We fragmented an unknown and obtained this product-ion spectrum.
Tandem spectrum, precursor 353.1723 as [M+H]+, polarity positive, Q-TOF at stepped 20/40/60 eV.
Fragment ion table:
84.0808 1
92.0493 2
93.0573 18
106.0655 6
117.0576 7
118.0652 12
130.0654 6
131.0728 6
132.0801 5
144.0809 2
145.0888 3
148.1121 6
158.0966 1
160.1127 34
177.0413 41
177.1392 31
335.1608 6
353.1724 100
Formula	C18H20N6O2
Smiles	Cn1cnc2c(C(=O)N3CCCC3CCc3ccccn3)n[nH]c2c1=O
